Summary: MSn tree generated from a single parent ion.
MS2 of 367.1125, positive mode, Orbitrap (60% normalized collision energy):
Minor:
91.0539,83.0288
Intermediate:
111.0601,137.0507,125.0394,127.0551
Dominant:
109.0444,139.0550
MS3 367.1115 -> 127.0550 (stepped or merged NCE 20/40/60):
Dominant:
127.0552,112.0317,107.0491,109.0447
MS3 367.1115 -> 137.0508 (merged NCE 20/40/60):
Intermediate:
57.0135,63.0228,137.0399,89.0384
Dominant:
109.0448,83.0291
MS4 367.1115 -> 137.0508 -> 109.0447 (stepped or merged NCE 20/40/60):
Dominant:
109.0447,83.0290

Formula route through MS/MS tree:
C17H20FN2O4S+ -(C10H12N2O3S)-> C7H8FO+
1. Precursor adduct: [M+H]+
2. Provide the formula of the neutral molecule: C17H19FN2O4S
3. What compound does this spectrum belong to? 1-[(3-FLUORO-4-METHOXYPHENYL)METHYL]-3-(PYRROLIDINE-1-SULFONYL)-1,2-DIHYDROPYRIDIN-2-ONE
4. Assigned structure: COc1ccc(Cn2cccc(S(=O)(=O)N3CCCC3)c2=O)cc1F
